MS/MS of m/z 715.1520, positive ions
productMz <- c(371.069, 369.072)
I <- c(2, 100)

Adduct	[2M+Na]+
Formula	C17H18N2O2S2
Instrument	Bruker timsTOF Pro 2
Collision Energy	stepped 20/40/60 eV
Ccs	257.0
